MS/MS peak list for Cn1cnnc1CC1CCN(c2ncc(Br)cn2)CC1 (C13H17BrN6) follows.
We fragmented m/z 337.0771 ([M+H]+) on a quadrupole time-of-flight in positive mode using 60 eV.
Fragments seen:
strong (>30%): 97.0640 [C4H7N3+] 110.0720 [C5H8N3+] 136.0878 [C7H10N3+] 164.1194 [C9H14N3+] 185.9671 [C5H5BrN3+] 237.9983 [C9H9BrN3+]
medium (5-30%): 134.0722 [C7H8N3+] 156.9406 [C4H2BrN2+]
